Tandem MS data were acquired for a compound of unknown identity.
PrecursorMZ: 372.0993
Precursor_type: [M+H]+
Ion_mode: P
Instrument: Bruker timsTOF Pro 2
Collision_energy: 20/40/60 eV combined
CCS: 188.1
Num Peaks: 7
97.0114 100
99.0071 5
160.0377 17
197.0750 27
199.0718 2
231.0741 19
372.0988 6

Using [M+H]+, the arithmetic 372.0993 - 1.0073 gives 371.0920 Da for M.
Within 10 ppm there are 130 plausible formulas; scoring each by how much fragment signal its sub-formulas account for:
C18H14FN3O5 +0.7 ppm, 100%
C16H16F3N3O2S +1.3 ppm, 100%
C14H13N9O2S +2.0 ppm, 100%
The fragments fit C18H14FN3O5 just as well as C16H16F3N3O2S, but the true formula is C16H16F3N3O2S (+1.3 ppm, RDBE 9).
Consistent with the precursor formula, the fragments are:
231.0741 C10H10F3N2O+, loss of C6H7NOS
160.0377 C7H5F3N+, loss of C9H12N2O2S
Structure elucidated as CN(CC(=O)NCc1cccs1)CC(=O)Nc1ccc(F)c(F)c1F; its formula is C16H16F3N3O2S.
